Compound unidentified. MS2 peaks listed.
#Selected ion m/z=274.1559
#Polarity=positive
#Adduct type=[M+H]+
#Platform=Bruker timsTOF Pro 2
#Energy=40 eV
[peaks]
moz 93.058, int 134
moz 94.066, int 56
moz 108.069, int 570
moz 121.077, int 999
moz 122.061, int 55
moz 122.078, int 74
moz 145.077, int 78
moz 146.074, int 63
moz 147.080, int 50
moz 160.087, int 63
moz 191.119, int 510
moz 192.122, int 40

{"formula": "C15H19N3O2", "smiles": "Cc1cc(CNc2cccc(NC(=O)C(C)C)c2)no1"}
